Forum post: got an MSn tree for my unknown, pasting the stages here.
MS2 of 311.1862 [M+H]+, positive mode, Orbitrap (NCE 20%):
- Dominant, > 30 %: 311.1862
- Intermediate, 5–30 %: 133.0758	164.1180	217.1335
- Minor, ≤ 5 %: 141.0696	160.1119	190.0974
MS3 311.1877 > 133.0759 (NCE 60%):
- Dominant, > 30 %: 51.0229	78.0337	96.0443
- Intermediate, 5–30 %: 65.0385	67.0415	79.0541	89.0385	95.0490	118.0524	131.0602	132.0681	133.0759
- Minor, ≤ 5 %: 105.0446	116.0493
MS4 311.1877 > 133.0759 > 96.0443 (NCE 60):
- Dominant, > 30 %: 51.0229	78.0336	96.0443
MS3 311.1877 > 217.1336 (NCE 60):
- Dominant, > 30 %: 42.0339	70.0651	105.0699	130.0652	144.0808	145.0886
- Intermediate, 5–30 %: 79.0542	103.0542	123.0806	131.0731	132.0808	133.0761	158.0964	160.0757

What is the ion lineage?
C18H23N4O+ -(C10H14N2O)-> C8H9N2+
C18H23N4O+ -(C5H6N2)-> C13H17N2O+
Q: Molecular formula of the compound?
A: C18H22N4O
Q: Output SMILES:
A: Cc1ccc(NC(=O)N(C)C2CN(c3ccccn3)C2)cc1C
